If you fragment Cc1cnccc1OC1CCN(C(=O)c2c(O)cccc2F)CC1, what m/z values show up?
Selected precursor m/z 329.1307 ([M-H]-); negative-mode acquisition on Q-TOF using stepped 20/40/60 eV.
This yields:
107.0376	8
108.0459	100
111.0259	3
220.0779	25
